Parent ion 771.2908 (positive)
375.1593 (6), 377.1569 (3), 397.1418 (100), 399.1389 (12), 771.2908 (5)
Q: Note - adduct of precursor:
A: [2M+Na]+
Q: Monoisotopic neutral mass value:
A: 374.1510
Q: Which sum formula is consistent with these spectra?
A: C19H23ClN4O2
Q: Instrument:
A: Bruker timsTOF Pro 2
Q: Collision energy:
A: 20 eV
Q: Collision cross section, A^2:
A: 268.0
